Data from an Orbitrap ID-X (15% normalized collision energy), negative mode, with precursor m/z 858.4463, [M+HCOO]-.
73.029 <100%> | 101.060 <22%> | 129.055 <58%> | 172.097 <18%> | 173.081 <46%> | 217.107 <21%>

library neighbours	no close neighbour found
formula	C41H67NO15
fragments	217.107 C10H17O5-; 173.081 C8H13O4-; 172.097 C8H14NO3-; 129.055 C6H9O3-; 101.060 C5H9O2-; 73.029 C3H5O2-
class	Organooxygen compounds / Carbohydrates and carbohydrate conjugates
np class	Polyketides; Macrolides; Erythromycins
smiles	CCC(=O)OC1CC(=O)OC(C)CC=CC=CC(O)C(C)CC(CC=O)C(OC2OC(C)C(OC3CC(C)(O)C(OC(=O)CC)C(C)O3)C(N(C)C)C2O)C1OC
name	Midecamycin
main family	Streptomycetaceae
